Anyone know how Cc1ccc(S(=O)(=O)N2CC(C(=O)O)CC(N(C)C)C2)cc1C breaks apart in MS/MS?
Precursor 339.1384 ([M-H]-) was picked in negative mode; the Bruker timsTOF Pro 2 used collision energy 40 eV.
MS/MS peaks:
> 30 % at m/z 169.0325 [C8H9O2S-] 250.0902 [C13H16NO2S-].
5–30 % at m/z 184.0433 [C8H10NO2S-] 295.1495 [C15H23N2O2S-].
≤ 5 % at m/z 105.0711 [C8H9-] 119.0729 120.0815 [C8H10N-].
